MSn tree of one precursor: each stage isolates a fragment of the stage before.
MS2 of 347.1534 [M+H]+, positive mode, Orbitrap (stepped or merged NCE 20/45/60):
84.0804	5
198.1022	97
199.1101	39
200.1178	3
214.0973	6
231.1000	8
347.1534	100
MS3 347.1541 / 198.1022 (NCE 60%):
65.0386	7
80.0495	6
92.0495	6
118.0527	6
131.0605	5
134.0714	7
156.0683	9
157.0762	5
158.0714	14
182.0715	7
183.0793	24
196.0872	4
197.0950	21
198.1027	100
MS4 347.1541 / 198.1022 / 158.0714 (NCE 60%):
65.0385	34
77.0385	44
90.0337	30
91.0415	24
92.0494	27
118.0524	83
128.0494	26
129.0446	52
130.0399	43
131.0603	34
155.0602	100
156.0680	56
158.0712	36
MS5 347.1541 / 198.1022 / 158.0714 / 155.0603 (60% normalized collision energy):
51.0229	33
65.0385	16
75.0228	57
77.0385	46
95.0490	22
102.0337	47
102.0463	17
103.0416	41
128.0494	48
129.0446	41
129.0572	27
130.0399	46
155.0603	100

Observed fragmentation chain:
C17H23N4O2S+, minus C5H11NO2S gives C12H12N3+, minus C3H4 gives C9H8N3+
{"formula": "C17H22N4O2S", "smiles": "Cc1cc(C)nc(Nc2ccc(S(=O)(=O)N3CCCCC3)cc2)n1"}
